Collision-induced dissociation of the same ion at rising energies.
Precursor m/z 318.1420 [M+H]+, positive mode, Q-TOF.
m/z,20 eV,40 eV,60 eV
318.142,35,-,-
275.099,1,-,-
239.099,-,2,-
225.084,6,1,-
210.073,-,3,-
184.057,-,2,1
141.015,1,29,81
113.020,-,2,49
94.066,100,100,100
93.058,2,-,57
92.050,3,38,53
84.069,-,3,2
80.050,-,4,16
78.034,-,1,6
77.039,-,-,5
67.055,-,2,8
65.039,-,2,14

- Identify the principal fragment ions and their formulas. 141.015 C7H3F2O+; 113.020 C6H3F2+; 94.066 C6H8N+; 93.058 C6H7N+; 92.050 C6H6N+; 80.050 C5H6N+; 65.039 C5H5+
- what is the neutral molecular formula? C17H17F2N3O
- Which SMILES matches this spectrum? C1CN(C(=O)c2cccc(F)c2F)CCN1Cc1cccnc1
